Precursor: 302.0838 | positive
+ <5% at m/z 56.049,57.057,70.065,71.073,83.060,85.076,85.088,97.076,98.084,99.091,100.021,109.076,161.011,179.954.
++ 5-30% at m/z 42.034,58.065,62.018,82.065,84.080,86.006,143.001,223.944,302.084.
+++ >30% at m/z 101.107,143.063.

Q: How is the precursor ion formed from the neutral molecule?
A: [M+H]+
Q: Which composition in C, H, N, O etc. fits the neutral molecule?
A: C11H16ClN5OS
Q: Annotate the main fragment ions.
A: 143.063 C6H11N2S+; 101.107 C5H13N2+; 86.006 C3H4NS+; 84.080 C5H10N+; 58.065 C3H8N+
Q: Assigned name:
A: 4-chloro-1-methyl-N-[(4-methyl-1-piperazinyl)carbothioyl]-1H-pyrazole-3-carboxamide
Q: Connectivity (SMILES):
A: n1(C)cc(Cl)c(C(=O)NC(=S)N2CCN(C)CC2)n1
Q: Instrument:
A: Orbitrap ID-X
Q: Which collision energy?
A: merged NCE 20/30/60
